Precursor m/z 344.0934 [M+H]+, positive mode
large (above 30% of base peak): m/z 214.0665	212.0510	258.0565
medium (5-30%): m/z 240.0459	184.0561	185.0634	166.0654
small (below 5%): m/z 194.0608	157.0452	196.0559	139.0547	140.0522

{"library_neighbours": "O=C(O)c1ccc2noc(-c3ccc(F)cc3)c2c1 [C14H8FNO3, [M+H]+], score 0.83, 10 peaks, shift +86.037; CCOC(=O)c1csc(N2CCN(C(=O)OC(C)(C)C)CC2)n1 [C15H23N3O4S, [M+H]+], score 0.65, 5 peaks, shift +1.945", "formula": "C18H14FNO5", "precursor_ion": "C18H15FNO5+", "smiles": "CC(CC(=O)O)OC(=O)c1ccc2noc(-c3ccc(F)cc3)c2c1", "instrument": "Bruker timsTOF Pro 2", "collision_energy": "40 eV", "ccs": "179.3"}
